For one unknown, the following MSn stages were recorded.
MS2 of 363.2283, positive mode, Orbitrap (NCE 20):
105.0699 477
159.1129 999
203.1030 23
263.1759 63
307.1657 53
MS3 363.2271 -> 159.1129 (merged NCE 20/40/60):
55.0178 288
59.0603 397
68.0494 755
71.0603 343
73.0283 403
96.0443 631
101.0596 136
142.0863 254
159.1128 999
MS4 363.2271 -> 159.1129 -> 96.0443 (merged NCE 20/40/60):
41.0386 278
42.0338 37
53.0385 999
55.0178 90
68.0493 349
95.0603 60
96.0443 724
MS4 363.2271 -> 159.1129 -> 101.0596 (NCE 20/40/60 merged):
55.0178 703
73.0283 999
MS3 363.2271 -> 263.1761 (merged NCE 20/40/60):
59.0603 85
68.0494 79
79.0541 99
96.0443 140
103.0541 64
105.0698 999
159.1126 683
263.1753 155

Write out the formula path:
C20H31N2O4+ -(C13H16O2)-> C7H15N2O2+ -(C2H9NO)-> C5H6NO+
C20H31N2O4+ -(C13H16O2)-> C7H15N2O2+ -(C2H6N2)-> C5H9O2+
C20H31N2O4+ -(C5H8O2)-> C15H23N2O2+
1. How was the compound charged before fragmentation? [M+H]+
2. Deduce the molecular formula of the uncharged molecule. C20H30N2O4
3. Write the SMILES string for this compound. CCOC(=O)C1CN(C(=O)OC(C)(C)C)CC1NC(C)c1ccccc1
